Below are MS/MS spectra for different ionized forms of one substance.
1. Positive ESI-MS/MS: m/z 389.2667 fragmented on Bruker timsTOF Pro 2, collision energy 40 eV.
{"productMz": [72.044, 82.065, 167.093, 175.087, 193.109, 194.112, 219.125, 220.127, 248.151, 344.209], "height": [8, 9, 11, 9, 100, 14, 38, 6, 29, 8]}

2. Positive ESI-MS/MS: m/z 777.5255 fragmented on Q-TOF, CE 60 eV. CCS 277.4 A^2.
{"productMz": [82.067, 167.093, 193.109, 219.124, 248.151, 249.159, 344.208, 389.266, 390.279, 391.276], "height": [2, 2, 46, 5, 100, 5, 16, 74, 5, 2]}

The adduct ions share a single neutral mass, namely 388.2594 from 389.2667 as [M+H]+; 388.2591 from 777.5255 as [2M+H]+.
{"formula": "C20H32N6O2", "fragments": "from the [2M+H]+ precursor, 389.266 C20H33N6O2+, 344.208 C18H26N5O2+, 248.151 C12H18N5O+, 219.124 C11H15N4O+, 193.109 C9H13N4O+", "smiles": "CN(C)C(=O)c1ccc(N2CCN(CC(=O)N(C)C3CCCCC3)CC2)nn1"}
